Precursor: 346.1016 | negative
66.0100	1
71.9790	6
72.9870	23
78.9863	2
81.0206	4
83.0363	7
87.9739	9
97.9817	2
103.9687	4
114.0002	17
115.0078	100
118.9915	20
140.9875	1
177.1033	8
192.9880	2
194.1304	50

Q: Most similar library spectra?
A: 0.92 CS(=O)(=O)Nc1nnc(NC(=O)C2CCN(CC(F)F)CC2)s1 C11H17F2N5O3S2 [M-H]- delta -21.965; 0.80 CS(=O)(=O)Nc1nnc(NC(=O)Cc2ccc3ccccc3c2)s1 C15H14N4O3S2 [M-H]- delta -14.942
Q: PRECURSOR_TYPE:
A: [M-H]-
Q: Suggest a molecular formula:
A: C12H21N5O3S2
Q: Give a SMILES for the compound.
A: CS(=O)(=O)Nc1nnc(NC(=O)C2CCCCCCC2N)s1
Q: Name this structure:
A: 2-amino-N-(5-methanesulfonamido-1,3,4-thiadiazol-2-yl)cyclooctane-1-carboxamide
Q: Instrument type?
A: Bruker timsTOF Pro 2
Q: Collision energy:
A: 60 eV
Q: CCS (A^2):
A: 185.3
